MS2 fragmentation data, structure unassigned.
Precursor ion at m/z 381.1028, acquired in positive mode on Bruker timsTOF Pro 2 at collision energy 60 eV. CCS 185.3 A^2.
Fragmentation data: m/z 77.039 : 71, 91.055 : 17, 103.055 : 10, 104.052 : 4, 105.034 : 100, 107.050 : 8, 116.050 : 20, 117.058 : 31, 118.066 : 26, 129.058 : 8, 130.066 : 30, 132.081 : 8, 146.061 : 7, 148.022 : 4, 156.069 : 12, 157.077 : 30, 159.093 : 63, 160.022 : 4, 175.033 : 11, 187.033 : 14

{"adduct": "[M+H]+", "formula": "C19H16N4O3S", "smiles": "C(c1noc(-c2ccccc2)n1)S(=O)(=O)c1nccn1-c1ccccc1C"}
